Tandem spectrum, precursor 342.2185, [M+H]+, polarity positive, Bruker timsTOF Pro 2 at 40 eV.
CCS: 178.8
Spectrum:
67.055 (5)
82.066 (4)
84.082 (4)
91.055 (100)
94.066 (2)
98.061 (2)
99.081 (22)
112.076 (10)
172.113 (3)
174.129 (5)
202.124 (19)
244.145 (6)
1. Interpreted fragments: 244.145 C14H18N3O+; 174.129 C12H16N+; 99.081 C6H11O+; 91.055 C7H7+; 67.055 C5H7+
2. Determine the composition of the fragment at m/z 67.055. C5H7+
3. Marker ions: 91.055 = benzyl/tropylium, 84.082 = tetrahydropyridinium (piperidine type)
4. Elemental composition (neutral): C20H27N3O2
5. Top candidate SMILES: C(c1ccccc1)N1CCC(c2nc(C3(OC)CCCC3)no2)CC1
